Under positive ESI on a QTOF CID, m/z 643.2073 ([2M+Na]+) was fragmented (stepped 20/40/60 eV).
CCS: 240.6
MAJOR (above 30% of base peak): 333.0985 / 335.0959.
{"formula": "C15H19ClN2O3"}
